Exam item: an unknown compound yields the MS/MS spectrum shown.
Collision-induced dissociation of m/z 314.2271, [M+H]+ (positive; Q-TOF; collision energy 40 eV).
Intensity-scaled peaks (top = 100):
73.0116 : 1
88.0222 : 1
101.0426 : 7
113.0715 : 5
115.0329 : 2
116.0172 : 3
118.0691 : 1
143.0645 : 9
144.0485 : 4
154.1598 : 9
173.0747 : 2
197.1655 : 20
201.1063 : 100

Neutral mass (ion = [M+H]+): 314.2271 - 1.0073 = 313.2198 Da.
Accurate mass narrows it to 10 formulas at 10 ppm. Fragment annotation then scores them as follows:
C11H26F3N7 -1.1 ppm, 5%
C16H31N3OS +3.3 ppm, 100%
C13H29F2N3O3 +6.8 ppm, 62%
C9H28FN9S +8.2 ppm, 6%
C13H27N7O2 -8.9 ppm, 20%
Anyone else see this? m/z 101.0426 fits C5H9S+ from C16H31N3OS but nothing from C13H29F2N3O3.
Fragment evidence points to C16H31N3OS; deviation +3.3 ppm, 3 rings plus double bonds.
Annotated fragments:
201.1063 C9H17N2OS+, loss of C7H15N
197.1655 C11H21N2O+, loss of C5H11NS
154.1598 C10H20N+, loss of C6H12N2OS
144.0485 C6H10NOS+, loss of C10H22N2
143.0645 C6H11N2S+, loss of C10H21NO
113.0715 C5H9N2O+, loss of C11H23NS
101.0426 C5H9S+, loss of C11H23N3O
Portions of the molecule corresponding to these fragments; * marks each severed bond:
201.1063 *CC(C)NC(=O)N1CCCSCC1
197.1655 *C(=O)NC(C)CN1CC(C)CC(C)C1
154.1598 *C(C)CN1CC(C)CC(C)C1
144.0485 *C(=O)N1CCCSCC1
Answer: N-[1-(3,5-dimethylpiperidin-1-yl)propan-2-yl]-1,4-thiazepane-4-carboxamide; C16H31N3OS; CC1CC(C)CN(CC(C)NC(=O)N2CCCSCC2)C1
